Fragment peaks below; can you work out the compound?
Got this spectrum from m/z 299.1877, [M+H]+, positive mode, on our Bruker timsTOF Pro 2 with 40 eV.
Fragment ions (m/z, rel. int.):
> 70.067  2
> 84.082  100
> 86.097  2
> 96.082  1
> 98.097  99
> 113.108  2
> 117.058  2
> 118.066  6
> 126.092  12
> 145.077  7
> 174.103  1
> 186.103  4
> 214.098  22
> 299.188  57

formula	C17H22N4O
smiles	n1c(C)nn(CC(=O)N2CCCCC2)c1-c1cccc(C)c1
name	2-[3-methyl-5-(3-methylphenyl)-1H-1,2,4-triazol-1-yl]-1-(piperidin-1-yl)ethan-1-one
